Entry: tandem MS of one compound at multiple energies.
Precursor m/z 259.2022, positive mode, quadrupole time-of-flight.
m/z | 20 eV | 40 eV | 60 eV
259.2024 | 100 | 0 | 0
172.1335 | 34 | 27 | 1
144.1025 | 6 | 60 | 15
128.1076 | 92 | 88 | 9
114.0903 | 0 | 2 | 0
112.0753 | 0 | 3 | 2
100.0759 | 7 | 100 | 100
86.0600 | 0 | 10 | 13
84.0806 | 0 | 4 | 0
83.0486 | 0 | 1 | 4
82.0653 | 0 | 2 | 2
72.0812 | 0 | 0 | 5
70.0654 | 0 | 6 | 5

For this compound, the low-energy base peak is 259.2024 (C13H27N2O3+) and the high-energy base peak is 100.0759 (C5H10NO+).
1. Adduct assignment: [M+H]+
2. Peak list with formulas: 172.1335 C9H18NO2+, 144.1025 C7H14NO2+, 128.1076 C7H14NO+, 100.0759 C5H10NO+, 86.0600 C4H8NO+
3. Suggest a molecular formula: C13H26N2O3
4. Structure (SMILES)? COC1CC(CO)N(CCCN2CCOCC2)C1
